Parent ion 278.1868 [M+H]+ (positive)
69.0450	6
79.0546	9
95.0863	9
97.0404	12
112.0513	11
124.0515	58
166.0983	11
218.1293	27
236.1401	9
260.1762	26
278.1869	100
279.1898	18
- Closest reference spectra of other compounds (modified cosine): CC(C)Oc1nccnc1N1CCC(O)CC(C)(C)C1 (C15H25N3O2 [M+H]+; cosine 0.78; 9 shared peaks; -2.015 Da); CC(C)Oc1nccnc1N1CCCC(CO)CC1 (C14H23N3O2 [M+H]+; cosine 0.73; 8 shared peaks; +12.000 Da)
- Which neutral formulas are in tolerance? C15H23N3O2 (+1.8 ppm), C13H28NO3P (-4.2 ppm), C14H28ClNO2 (-4.8 ppm), C10H24ClN7 (+4.9 ppm); 7 CHNOPSFCl formulas within 10 ppm
- Anyone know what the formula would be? C15H23N3O2
- Write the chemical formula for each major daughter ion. 260.1762 C15H22N3O+, 218.1293 C12H16N3O+, 124.0515 C5H6N3O+
- Which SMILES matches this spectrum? CCCOc1nccnc1N1CC2CCC(O)CC2C1
- Structure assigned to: rac-(3aR,5R,7aS)-2-(3-propoxypyrazin-2-yl)-octahydro-1H-isoindol-5-ol
- MS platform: Bruker timsTOF Pro 2
- Collision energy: 20/40/60 eV combined
- CCS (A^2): 167.5
